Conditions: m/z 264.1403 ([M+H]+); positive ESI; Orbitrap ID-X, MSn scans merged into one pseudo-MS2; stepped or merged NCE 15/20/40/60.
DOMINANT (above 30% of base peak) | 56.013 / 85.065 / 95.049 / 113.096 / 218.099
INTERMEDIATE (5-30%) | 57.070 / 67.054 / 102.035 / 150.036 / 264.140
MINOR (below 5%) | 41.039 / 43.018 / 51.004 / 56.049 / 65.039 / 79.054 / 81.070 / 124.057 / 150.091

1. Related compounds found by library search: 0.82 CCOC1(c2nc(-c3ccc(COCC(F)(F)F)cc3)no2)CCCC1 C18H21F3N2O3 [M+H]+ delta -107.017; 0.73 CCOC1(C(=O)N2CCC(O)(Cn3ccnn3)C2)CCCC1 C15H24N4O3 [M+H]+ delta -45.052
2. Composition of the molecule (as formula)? C12H19F2NO3
3. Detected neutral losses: C2H6O (ethanol) to 218.099
4. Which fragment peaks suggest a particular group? 57.070 = butyl cation
5. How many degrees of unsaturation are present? 3
6. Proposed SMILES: CCOC1(C(=O)N2CC(OC(F)F)C2)CCCC1
